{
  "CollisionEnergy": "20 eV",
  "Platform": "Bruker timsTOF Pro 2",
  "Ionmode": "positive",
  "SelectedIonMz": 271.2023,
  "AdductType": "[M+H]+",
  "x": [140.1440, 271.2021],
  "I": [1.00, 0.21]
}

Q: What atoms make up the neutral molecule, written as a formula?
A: C14H26N2O3
Q: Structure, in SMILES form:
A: CC(C)C(C(=O)N(C)C(C)C(=O)O)N1CCCCC1
